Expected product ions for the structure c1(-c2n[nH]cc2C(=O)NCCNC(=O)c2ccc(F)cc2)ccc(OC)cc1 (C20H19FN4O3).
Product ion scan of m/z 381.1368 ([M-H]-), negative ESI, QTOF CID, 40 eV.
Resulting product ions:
m/z | INTENSITY
95.031 | 10
158.049 | 100
173.072 | 35
181.079 | 44
186.045 | 10
198.067 | 10
214.063 | 34
366.113 | 11
